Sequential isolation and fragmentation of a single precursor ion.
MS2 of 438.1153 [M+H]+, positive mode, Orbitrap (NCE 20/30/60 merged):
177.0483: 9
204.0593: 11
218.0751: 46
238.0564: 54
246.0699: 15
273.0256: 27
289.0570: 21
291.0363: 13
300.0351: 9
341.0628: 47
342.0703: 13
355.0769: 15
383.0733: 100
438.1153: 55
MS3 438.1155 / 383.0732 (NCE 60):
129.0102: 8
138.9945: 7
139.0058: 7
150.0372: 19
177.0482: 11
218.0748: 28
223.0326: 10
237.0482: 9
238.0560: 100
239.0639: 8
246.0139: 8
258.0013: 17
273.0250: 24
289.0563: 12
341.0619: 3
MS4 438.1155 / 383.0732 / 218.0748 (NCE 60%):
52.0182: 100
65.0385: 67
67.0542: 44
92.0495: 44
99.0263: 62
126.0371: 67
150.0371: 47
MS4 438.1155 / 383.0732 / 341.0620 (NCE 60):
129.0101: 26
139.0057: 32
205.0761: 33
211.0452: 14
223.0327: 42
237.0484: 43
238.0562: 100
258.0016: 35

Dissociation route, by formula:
C22H21ClN5OS+, minus C3H5N gives C19H16ClN4OS+, minus C8H4ClNO gives C11H12N3S+
C22H21ClN5OS+, minus C3H5N gives C19H16ClN4OS+, minus C2H2O gives C17H14ClN4S+
1. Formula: C22H20ClN5OS
2. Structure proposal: C#CCNC(=O)CC1N=C(c2ccc(Cl)cc2)c2c(sc(C)c2C)-n2c(C)nnc21
3. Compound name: (+)-JQ1 PA
